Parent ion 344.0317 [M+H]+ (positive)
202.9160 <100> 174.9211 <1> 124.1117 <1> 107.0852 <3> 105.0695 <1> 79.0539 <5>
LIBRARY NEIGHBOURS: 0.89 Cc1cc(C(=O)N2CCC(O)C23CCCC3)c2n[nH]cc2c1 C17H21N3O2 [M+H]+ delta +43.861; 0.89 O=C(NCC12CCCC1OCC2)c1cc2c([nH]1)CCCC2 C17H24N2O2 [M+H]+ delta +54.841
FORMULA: C14H18BrNO2S
FRAGMENTS: 202.9160 C6H4BrOS+; 79.0539 C6H7+
SMILES: Cc1cc(C(=O)N2CCC3(CO)CCCC23)c(Br)s1
NAME: [(3aS,6aR)-1-(2-bromo-5-methylthiophene-3-carbonyl)-octahydrocyclopenta[b]pyrrol-3a-yl]methanol
INSTRUMENT: Orbitrap ID-X
COLLISION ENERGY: NCE 45
